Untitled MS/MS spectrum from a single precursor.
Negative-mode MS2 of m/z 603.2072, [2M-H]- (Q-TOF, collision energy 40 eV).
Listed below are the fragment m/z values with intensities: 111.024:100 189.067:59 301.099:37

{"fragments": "301.099 C16H14FN2O3-; 189.067 C10H9N2O2-", "formula": "C16H15FN2O3", "rdbe": "10", "smiles": "O=C(c1cccnc1O)N1CCC(Oc2cccc(F)c2)C1"}
